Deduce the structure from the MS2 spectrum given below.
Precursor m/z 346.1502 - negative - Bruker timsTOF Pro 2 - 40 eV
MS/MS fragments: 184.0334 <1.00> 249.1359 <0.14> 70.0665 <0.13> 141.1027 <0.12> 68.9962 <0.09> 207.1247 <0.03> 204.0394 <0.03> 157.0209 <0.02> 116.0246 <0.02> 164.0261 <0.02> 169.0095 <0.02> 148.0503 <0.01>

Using [M-H]-, the arithmetic 346.1502 + 1.0073 gives 347.1575 Da for M.
formula_candidates=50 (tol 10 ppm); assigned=C14H20F3N5O2; error=+1.6 ppm; rdbe=6
Fragment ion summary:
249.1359 C12H17N4O2-, loss of C2H2F3N
141.1027 C7H13N2O-, loss of C7H6F3N3O
70.0665 C4H8N-, loss of C10H11F3N4O2
68.9962 CF3-, loss of C13H19N5O2
Fragment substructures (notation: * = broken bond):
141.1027 *N1CCCN(C(C)=O)CC1
68.9962 *C(F)(F)F
Record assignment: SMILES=CC(=O)N1CCCN(C(=O)NC(c2cnn(C)c2)C(F)(F)F)CC1; formula=C14H20F3N5O2
